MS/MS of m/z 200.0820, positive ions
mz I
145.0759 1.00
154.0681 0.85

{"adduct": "[M+H-H2O]+", "formula": "C11H11N3O2", "smiles": "Cn1cc(Nc2cccc(C(=O)O)c2)cn1", "name": "3-[(1-methyl-1H-pyrazol-4-yl)amino]benzoic acid", "instrument": "Orbitrap ID-X", "collision_energy": "45% (normalized)"}
